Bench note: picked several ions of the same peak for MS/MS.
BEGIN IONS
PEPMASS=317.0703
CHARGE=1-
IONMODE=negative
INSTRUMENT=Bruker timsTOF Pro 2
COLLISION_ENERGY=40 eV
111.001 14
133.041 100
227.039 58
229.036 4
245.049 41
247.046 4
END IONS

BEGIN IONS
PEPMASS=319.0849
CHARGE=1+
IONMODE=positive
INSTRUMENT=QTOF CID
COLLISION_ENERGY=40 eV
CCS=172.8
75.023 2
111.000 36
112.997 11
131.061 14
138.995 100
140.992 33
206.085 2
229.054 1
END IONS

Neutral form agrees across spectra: 318.0776 from 317.0703 as [M-H]-, 318.0776 from 319.0849 as [M+H]+.
Q: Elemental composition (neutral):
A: C16H15ClN2O3
Q: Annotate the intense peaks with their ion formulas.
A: from the [M+H]+ precursor, 138.995 C7H4ClO+; 131.061 C8H7N2+; 111.000 C6H4Cl+
Q: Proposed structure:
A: COCC(=O)Nc1ccccc1NC(=O)c1ccc(Cl)cc1
Q: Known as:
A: 4-chloro-N-[2-(2-methoxyacetamido)phenyl]benzamide
